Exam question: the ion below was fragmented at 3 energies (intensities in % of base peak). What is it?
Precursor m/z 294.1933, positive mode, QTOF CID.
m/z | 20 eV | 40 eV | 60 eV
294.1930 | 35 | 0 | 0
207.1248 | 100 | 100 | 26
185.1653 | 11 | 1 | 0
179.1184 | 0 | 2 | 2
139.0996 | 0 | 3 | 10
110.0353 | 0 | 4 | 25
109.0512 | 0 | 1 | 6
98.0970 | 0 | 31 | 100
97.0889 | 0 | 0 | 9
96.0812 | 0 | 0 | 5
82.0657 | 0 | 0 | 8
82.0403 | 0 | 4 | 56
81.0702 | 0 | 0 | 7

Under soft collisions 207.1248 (C10H15N4O+) leads; under hard collisions 98.0970 (C6H12N+) leads.
1. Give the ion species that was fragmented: [M+H]+
2. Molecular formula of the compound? C14H23N5O2
3. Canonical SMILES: O=C(Cc1nc[nH]n1)N1CCCCC1CN1CCOCC1
